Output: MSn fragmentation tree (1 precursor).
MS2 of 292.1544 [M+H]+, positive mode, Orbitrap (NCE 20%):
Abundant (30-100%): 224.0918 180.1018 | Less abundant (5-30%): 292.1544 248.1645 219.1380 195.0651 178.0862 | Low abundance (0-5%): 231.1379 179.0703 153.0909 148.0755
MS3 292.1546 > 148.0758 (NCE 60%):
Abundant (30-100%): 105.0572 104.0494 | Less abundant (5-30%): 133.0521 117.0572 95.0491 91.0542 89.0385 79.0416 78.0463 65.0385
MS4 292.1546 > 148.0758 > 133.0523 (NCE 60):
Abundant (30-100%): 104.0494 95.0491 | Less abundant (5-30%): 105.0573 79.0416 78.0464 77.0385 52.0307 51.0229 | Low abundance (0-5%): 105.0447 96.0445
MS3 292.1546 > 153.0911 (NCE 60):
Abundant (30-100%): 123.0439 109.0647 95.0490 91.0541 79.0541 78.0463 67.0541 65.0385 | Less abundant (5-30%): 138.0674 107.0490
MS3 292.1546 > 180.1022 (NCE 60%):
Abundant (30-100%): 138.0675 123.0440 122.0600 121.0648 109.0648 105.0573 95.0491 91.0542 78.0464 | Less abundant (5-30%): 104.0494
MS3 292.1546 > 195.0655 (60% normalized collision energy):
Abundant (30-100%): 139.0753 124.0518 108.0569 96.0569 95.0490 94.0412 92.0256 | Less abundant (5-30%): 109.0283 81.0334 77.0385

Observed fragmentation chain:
C16H22NO4+ -(C7H12O3)-> C9H10NO+ -(CH3)-> C8H7NO+
C16H22NO4+ -(C7H9NO2)-> C9H13O2+
C16H22NO4+ -(C6H8O2)-> C10H14NO2+
C16H22NO4+ -(C6H11N)-> C10H11O4+
{"formula": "C16H21NO4", "smiles": "COc1cc(OC)cc(C(C(=O)O)N2CC=C(C)CC2)c1"}
